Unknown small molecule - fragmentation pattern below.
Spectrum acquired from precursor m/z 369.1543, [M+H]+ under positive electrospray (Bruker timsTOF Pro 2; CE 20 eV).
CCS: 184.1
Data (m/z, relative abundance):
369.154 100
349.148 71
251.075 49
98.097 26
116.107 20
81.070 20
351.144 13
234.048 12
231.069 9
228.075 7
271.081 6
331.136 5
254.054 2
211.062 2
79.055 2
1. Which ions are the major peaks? 351.144 C17H18F3N4O+, 349.148 C17H19F2N4O2+, 251.075 C8H10F3N4O2+, 234.048 C11H6F2N3O+, 231.069 C8H9F2N4O2+, 116.107 C6H14NO+, 98.097 C6H12N+, 81.070 C6H9+
2. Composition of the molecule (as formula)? C17H19F3N4O2
3. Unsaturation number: 9
4. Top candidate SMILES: CC1(C)C(O)CC1NC(=O)Nc1cnn(-c2ccccc2)c1C(F)(F)F
